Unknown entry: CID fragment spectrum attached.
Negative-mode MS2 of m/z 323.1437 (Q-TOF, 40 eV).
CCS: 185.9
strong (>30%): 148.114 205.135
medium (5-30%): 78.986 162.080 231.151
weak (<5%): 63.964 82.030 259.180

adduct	[M-H]-
formula	C16H24N2O3S
name	N-(4-butylphenyl)-2-(1,1-dioxo-1lambda6-thiomorpholin-4-yl)acetamide
smiles	O=S1(=O)CCN(CC(=O)Nc2ccc(CCCC)cc2)CC1
